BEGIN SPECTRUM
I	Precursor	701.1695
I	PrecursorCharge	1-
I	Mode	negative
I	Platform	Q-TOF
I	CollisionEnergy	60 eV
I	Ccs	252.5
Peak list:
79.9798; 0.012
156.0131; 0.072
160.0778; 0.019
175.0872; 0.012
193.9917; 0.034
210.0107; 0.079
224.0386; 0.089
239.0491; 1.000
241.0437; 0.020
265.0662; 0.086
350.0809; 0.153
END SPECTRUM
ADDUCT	[2M-H]-
FORMULA	C15H17N3O5S
PRECURSOR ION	C30H33N6O10S2-
SMILES	CN1C(=O)CC(NS(=O)(=O)c2cccc(C(=O)NC3CC3)c2)C1=O
